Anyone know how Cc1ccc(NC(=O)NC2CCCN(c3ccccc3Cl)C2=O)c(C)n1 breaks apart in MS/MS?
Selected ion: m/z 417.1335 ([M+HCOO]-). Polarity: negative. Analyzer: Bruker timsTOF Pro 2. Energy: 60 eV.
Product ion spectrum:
mass=106.065;height=12,
mass=118.066;height=9,
mass=121.077;height=100,
mass=126.013;height=22
CCS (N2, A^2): 202.6
